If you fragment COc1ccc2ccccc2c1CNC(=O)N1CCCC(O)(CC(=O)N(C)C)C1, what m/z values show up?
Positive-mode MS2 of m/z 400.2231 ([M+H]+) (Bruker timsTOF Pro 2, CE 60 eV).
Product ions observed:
> 30 % | 141.0704
5–30 % | 96.0816	115.0548	171.0809
≤ 5 % | 128.0628	143.0859	195.1133
